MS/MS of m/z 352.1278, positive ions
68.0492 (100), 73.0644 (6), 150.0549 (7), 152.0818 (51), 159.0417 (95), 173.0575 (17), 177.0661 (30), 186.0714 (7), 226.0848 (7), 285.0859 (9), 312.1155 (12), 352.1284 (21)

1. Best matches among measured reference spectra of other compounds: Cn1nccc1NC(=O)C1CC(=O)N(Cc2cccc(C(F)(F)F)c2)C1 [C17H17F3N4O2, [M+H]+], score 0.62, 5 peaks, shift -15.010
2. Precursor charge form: [M+H]+
3. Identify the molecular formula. C17H16F3N3O2
4. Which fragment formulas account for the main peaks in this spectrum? 312.1155 C17H15FN3O2+, 177.0661 C9H9N2O2+, 159.0417 C8H6F3+, 152.0818 C7H10N3O+, 68.0492 C4H6N+
5. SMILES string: O=C(NCc1cccc(C(F)(F)F)c1)c1ncoc1C1C2CNC1C2
6. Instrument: Orbitrap ID-X
7. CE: NCE 30%
